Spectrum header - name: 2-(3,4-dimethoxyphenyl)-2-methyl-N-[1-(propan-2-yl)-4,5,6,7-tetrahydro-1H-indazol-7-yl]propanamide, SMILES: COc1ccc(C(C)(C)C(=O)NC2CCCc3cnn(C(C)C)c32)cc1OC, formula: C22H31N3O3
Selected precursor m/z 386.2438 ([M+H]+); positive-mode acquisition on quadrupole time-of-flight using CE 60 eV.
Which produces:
**S (>30%)** 121.0770 [C7H9N2+]	179.1078 [C11H15O2+]
**M (5-30%)** 77.0392 [C6H5+]	94.0659 [C6H8N+]	124.0526	138.0686	139.0760 [C8H11O2+]	147.0814 [C10H11O+]	148.0889 [C8H10N3+]	149.0605	151.0767	164.0842
**W (<5%)** 80.0502 [C5H6N+]	81.0457 [C4H5N2+]	91.0547 [C7H7+]	104.0504 [C7H6N+]	107.0502 [C7H7O+]	132.0582	133.0654 [C9H9O+]	136.0532
CCS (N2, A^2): 191.8
